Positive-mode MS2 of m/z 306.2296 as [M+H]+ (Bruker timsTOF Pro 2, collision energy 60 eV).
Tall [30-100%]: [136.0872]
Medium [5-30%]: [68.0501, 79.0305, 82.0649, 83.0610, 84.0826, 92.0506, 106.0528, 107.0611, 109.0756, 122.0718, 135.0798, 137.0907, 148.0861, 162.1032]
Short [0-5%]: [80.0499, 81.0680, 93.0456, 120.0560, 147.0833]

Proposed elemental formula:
C16H27N5O
Molecular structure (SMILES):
CN1CCN(c2ncc(CNC3CCC(O)CC3)cn2)CC1
Which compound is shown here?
4-({[2-(4-methylpiperazin-1-yl)pyrimidin-5-yl]methyl}amino)cyclohexan-1-ol
